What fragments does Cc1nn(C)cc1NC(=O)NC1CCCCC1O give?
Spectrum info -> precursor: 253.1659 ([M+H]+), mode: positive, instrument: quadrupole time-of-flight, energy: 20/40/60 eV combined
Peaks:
Intense [over 30%] | 138.0669, 253.1664
Moderate [5 to 30%] | 81.0709, 95.0609, 96.0684, 98.0970, 116.1077
Faint [up to 5%] | 69.0459
